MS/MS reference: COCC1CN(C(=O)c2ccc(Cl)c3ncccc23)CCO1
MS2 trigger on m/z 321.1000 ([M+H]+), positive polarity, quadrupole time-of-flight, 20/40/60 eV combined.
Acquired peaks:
192.021=100.0 = C10H7ClNO+; 321.101=56.1 = C16H18ClN2O3+; 128.050=20.3 = C9H6N+; 164.026=19.3 = C9H7ClN+; 163.019=16.2; 101.039=6.0
